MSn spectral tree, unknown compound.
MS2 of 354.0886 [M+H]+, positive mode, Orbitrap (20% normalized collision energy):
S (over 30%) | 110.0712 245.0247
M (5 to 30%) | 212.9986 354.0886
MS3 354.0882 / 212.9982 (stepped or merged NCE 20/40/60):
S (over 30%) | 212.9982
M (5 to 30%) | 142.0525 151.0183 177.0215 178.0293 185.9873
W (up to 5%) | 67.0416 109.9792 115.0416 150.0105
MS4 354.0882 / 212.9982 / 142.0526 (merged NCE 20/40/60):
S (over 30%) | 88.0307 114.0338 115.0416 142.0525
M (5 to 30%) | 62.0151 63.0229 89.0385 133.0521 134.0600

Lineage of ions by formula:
C15H18Cl2N5O+, minus C6H11N3O gives C9H7Cl2N2+, minus Cl2H gives C9H6N2+
- State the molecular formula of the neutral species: C15H17Cl2N5O
- SMILES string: C1C(OC)CC(c2nnc3n2CCC3)N1c1ncc(Cl)cc1Cl
- Common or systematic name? 3,5-dichloro-2-[(2S,4R)-4-methoxy-2-{5H,6H,7H-pyrrolo[2,1-c][1,2,4]triazol-3-yl}pyrrolidin-1-yl]pyridine
